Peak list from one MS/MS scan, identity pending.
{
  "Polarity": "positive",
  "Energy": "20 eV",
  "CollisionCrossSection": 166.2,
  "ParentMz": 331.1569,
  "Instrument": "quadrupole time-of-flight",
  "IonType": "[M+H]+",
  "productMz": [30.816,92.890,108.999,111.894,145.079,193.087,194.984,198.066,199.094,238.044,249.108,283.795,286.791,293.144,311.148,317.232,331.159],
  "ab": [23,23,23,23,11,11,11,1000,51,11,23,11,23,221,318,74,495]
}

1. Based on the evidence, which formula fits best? C17H19FN4O2
2. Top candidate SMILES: C(=O)(c1cccc(Nc2cnccn2)c1)N1CCCC(F)(CO)C1
